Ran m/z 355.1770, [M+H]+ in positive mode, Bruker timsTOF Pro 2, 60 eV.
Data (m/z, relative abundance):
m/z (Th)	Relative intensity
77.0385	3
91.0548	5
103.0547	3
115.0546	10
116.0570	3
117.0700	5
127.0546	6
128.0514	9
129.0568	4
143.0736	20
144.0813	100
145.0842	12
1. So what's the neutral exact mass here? 354.1692
2. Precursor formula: C19H23N4O3+
3. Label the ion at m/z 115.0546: C9H7+
4. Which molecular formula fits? C19H22N4O3
5. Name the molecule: 1-[(2R,4S)-4-methoxy-2-(5-methyl-1,3,4-oxadiazol-2-yl)pyrrolidin-1-yl]-2-(3-methyl-1H-indol-1-yl)ethan-1-one
6. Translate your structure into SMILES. COC1CC(c2nnc(C)o2)N(C(=O)Cn2cc(C)c3ccccc32)C1
